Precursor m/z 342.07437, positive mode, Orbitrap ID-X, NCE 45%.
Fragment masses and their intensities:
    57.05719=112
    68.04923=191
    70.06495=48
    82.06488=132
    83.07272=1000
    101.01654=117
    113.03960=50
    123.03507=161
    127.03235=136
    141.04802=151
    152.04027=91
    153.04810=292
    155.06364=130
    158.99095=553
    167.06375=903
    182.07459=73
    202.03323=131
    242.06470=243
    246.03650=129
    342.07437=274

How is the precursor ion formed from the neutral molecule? [M+H]+
So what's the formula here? C14H16FN3O2S2
Give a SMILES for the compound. Cc1nnc(C2CCCN(S(=O)(=O)c3ccc(F)cc3)C2)s1
